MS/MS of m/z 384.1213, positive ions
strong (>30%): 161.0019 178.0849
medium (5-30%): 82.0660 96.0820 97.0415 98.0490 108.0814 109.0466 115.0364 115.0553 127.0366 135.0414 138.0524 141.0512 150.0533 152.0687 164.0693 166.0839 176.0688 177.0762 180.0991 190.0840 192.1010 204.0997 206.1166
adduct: [M+H]+
neutral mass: 383.1127
formula: C14H20F3N3O4S
smiles: C1COCCC12CN(S(=O)(=O)c1c(N)noc1C)CCC2C(F)(F)F
name: 5-methyl-4-{[5-(trifluoromethyl)-9-oxa-2-azaspiro[5.5]undecan-2-yl]sulfonyl}-1,2-oxazol-3-amine
instrument: Bruker timsTOF Pro 2
collision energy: 60 eV
